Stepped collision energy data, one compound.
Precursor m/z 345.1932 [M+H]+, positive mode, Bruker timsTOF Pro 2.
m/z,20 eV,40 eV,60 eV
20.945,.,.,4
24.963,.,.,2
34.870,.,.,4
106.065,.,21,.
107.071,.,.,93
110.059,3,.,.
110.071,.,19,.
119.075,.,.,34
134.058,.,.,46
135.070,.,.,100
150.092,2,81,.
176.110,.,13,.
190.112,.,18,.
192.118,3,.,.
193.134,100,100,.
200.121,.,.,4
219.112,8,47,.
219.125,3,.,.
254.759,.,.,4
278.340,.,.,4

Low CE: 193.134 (C11H17N2O+) most intense. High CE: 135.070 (C8H9NO+) most intense.
Interpreted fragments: 193.134 C11H17N2O+, 190.112 C11H14N2O+, 176.110 C11H14NO+, 150.092 C9H12NO+, 135.070 C8H9NO+, 119.075 C8H9N+, 110.071 C5H8N3+, 106.065 C7H8N+. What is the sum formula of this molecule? C18H24N4O3. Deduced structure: COc1cccc(N2CCN(C(=O)NCc3c(C)noc3C)CC2)c1.
